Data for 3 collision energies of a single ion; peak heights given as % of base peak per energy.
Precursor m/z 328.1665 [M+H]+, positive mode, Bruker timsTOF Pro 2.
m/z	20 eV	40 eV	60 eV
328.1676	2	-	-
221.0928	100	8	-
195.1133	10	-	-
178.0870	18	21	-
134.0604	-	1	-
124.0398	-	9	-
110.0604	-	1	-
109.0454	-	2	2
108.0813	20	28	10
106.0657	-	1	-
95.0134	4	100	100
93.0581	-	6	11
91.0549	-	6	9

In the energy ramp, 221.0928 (C11H13N2O3+) starts as the base peak and 95.0134 (C5H3O2+) ends as it.
Note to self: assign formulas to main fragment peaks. 221.0928 C11H13N2O3+; 178.0870 C10H12NO2+; 108.0813 C7H10N+; 95.0134 C5H3O2+; 93.0581 C6H7N+. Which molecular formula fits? C18H21N3O3. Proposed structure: Cc1cccc(NC(=O)NC2CCN(C(=O)c3ccco3)CC2)c1.
